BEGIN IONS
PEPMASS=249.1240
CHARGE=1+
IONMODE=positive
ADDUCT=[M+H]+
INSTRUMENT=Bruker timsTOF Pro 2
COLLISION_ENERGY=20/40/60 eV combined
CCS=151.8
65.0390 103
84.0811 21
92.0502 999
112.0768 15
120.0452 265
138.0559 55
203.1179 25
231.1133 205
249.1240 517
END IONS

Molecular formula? C13H16N2O3. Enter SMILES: Cc1cccc(C(=O)N2CCCC(C(=O)O)C2)n1.
